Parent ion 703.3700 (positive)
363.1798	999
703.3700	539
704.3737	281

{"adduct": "[2M+Na]+", "formula": "C19H24N4O2", "instrument": "Bruker timsTOF Pro 2", "collision_energy": "20 eV", "ccs": "281.8"}
